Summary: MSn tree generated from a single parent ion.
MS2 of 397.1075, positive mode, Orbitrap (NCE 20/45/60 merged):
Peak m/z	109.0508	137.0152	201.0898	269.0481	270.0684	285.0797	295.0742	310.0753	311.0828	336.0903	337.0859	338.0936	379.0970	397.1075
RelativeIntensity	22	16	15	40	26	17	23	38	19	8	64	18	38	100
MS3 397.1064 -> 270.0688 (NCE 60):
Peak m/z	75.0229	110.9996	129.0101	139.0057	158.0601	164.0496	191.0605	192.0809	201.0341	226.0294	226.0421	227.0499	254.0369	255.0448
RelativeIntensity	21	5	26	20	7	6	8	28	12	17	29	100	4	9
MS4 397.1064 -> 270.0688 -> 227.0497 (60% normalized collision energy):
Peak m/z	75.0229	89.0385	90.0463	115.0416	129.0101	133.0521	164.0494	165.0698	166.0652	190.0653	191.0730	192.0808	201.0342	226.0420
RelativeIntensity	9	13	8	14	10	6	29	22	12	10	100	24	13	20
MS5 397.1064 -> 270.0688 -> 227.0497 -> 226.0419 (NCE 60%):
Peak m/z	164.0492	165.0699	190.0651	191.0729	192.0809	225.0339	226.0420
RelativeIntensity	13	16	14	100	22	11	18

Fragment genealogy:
C20H18ClN4O3+ -(C4H5N3O2)-> C16H13ClNO+ -(C2H3O)-> C14H10ClN+ -(H)-> C14H9ClN+
Ion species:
[M+H]+
Which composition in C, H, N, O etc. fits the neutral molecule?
C20H17ClN4O3
Q: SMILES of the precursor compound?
COc1ccc2c(c1)C(c1ccc(Cl)cc1)=NC(CC(=O)O)c1nnc(C)n1-2
Identify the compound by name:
I-BET762 carboxylic acid
